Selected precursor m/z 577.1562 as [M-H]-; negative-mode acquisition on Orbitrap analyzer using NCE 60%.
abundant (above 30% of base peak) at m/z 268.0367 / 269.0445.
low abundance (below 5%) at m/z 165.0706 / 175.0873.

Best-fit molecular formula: C27H30O14
Which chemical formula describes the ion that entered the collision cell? C27H29O14-
What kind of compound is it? Flavonoids / Flavonoid glycosides
Give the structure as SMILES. CC1OC(OC2C(Oc3cc(O)c4c(=O)cc(-c5ccc(O)cc5)oc4c3)OC(CO)C(O)C2O)C(O)C(O)C1O
Identify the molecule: Rhoifolin
In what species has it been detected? Vicia faba, Citrus maxima and 17 more
